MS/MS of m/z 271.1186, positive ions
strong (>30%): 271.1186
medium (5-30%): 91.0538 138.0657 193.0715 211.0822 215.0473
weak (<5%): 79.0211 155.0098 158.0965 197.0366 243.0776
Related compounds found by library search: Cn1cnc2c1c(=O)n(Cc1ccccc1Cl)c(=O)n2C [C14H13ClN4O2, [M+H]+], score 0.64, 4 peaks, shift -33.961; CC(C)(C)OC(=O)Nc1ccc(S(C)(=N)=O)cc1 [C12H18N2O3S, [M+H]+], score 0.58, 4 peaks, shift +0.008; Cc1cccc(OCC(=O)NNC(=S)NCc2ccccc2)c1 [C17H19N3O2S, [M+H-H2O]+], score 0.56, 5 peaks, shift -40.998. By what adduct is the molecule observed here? [M+H]+. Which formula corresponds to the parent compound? C14H14N4O2. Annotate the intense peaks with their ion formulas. 193.0715 C8H9N4O2+; 91.0538 C7H7+. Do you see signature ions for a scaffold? 91.0538 = benzyl/tropylium. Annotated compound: 1-Benzyltheobromine. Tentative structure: Cn1cnc2c1c(=O)n(Cc1ccccc1)c(=O)n2C. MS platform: Orbitrap ID-X. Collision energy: NCE 20%.
